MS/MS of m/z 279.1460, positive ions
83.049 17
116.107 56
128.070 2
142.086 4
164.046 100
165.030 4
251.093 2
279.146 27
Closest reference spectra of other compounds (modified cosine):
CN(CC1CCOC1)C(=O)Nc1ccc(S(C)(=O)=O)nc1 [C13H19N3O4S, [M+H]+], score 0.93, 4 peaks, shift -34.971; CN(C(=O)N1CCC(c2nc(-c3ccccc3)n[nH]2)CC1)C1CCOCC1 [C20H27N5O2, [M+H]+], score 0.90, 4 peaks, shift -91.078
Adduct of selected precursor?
[M+H]+
Q: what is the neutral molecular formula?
C13H18N4O3
Which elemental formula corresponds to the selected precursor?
C13H19N4O3+
What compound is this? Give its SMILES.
CN(CC1CCOC1)C(=O)Nc1cccc(C(N)=O)n1
MS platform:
Orbitrap ID-X
Energy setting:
20% (normalized)
